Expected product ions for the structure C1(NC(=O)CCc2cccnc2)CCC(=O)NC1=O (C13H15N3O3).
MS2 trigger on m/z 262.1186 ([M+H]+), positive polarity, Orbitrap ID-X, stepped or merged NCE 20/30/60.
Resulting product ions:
Tall (> 30 %) | 106.065 134.060 262.119
Medium (5–30 %) | 79.054 84.044 92.049 96.044 151.087
